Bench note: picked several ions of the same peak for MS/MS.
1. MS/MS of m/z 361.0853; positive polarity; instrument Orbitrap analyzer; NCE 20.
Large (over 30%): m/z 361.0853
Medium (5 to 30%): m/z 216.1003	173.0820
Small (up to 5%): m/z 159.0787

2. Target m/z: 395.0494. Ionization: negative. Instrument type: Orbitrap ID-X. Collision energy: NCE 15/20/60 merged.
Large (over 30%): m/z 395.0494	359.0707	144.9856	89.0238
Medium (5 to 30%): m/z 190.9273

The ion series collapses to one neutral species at 360.0780 from 361.0853 as [M+H]+; 360.0800 from 395.0494 as [M+Cl]-.
1. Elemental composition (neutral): C17H14ClFN4O2
2. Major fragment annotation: from the [M+H]+ precursor, 216.1003 C11H12N4O+; 173.0820 C9H9N4+
3. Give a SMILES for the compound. O=C(COc1ccc(F)cc1Cl)NCc1ccc(-n2ccnc2)nc1
